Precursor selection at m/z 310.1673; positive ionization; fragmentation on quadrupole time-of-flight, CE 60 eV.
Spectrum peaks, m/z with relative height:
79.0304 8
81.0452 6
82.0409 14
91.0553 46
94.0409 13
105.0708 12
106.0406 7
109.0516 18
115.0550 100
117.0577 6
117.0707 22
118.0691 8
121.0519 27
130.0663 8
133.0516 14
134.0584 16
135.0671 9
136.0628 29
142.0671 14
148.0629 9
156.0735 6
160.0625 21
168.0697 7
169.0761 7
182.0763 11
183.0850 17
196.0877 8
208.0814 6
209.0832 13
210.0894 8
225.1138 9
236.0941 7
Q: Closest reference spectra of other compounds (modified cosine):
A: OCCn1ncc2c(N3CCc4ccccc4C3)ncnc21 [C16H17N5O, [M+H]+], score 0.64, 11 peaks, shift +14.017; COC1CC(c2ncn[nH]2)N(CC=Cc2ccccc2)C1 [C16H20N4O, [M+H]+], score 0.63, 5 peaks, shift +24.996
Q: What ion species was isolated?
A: [M+H]+
Q: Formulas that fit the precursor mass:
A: C14H20FN5O2 (-0.3 ppm), C16H24ClN3O (-2.5 ppm), C17H19N5O (+3.4 ppm); 20 CHNOPSFCl formulas within 10 ppm
Q: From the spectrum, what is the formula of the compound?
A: C17H19N5O
Q: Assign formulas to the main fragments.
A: 160.0625 C7H6N5+; 142.0671 C10H8N+; 136.0628 C5H6N5+; 133.0516 C6H5N4+; 121.0519 C5H5N4+; 117.0707 C9H9+; 115.0550 C9H7+; 91.0553 C7H7+
Q: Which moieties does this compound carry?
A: benzene ring; morpholine
Q: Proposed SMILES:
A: Cc1ccccc1C1CN(c2nccn3cnnc23)C(C)CO1
Q: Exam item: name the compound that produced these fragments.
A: 5-methyl-2-(2-methylphenyl)-4-{[1,2,4]triazolo[4,3-a]pyrazin-8-yl}morpholine
